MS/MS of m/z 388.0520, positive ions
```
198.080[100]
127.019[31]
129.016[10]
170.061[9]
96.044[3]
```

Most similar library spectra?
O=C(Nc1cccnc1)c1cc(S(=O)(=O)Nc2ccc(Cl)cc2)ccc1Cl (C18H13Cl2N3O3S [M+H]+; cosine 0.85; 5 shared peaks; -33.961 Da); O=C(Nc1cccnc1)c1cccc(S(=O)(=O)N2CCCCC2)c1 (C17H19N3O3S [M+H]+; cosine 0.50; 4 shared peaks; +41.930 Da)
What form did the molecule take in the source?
[M+H]+
Monoisotopic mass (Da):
387.0444
Candidate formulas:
C18H14ClN3O3S (+0.7 ppm), C11H13F3N3O7P (+1.0 ppm), C11H8ClF6N7 (+3.4 ppm), C23H11ClFNO2 (-3.9 ppm); 190 CHNOPSFCl formulas within 10 ppm
Which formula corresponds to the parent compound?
C18H14ClN3O3S
Which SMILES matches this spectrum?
O=C(Nc1cccnc1)c1cccc(S(=O)(=O)Nc2cccc(Cl)c2)c1
MS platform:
Bruker timsTOF Pro 2
CE:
40 eV
CCS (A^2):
188.8
